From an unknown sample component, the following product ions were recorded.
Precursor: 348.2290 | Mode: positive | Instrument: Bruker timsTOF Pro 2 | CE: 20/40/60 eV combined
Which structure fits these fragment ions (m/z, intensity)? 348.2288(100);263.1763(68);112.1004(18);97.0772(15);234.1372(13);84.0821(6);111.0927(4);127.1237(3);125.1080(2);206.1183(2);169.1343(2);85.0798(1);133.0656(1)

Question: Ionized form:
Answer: [M+H]+
Question: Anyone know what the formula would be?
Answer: C19H29N3O3
Question: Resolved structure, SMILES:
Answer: O=C(NC1CC1)C(C)N1CCN(CC(O)COc2ccccc2)CC1
